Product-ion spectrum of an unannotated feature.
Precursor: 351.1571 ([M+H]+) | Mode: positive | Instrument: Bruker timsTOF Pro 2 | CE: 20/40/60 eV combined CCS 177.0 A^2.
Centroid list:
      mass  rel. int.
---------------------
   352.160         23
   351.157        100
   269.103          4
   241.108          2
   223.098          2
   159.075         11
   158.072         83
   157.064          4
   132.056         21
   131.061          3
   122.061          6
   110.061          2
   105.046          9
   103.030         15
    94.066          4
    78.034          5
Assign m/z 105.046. C6H5N2+. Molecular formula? C18H18N6O2. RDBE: 13. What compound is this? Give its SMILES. N#Cc1cccnc1N1CC(N2CC(c3nc(C4CC4)no3)CC2=O)C1. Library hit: 2-{3-[4-(3-cyclopropyl-1,2,4-oxadiazol-5-yl)-2-oxopyrrolidin-1-yl]azetidin-1-yl}pyridine-3-carbonitrile.
